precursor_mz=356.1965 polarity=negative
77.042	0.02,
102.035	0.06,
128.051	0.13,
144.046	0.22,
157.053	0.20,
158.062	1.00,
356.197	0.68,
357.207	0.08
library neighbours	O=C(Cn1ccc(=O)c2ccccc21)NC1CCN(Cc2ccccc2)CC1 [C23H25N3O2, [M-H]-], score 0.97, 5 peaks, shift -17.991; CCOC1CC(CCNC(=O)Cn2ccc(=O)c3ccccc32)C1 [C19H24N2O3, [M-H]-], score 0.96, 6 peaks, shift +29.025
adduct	[M-H]-
candidate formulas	C20H30ClF2N (+0.8 ppm), C20H27N3O3 (-4.1 ppm), C17H34ClF2NS (-8.6 ppm), C19H32ClNO3 (-9.2 ppm); 37 CHNOPSFCl formulas within 10 ppm
formula	C20H27N3O3
smiles	COCCN1CCC(CNC(=O)Cn2ccc(=O)c3ccccc32)CC1
name	N-{[1-(2-methoxyethyl)piperidin-4-yl]methyl}-2-(4-oxo-1,4-dihydroquinolin-1-yl)acetamide
instrument	Bruker timsTOF Pro 2
collision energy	20/40/60 eV combined
ccs	195.1
